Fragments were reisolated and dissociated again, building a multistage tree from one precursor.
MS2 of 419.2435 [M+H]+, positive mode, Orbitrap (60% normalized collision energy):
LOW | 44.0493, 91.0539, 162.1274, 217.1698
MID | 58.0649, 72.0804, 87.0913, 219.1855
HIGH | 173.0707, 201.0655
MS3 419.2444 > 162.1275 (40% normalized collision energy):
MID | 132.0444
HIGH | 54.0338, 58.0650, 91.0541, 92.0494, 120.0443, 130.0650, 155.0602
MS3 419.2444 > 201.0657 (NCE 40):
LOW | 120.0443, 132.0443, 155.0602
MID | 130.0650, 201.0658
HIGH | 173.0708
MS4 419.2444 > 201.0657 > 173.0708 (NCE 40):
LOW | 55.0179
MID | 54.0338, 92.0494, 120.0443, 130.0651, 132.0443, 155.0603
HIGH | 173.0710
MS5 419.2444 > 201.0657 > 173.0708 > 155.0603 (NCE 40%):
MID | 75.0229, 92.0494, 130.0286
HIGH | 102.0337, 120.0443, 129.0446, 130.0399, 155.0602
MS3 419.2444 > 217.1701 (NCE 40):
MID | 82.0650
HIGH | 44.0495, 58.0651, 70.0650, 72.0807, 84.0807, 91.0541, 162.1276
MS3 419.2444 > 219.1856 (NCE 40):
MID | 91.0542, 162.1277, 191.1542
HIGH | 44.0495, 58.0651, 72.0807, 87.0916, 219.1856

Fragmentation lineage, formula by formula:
C25H31N4O2+ -(C14H15N3O2)-> C11H16N+
C25H31N4O2+ -(C14H22N2)-> C11H9N2O2+ -(CO)-> C10H9N2O+ -(H2O)-> C10H7N2+
C25H31N4O2+ -(C11H10N2O2)-> C14H21N2+
C25H31N4O2+ -(C11H8N2O2)-> C14H23N2+
1. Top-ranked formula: C25H30N4O2
2. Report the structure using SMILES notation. c1cccc(CCCN2CCCN(C(=O)CCc3nc4ccccc4c(=O)[nH]3)CC2)c1
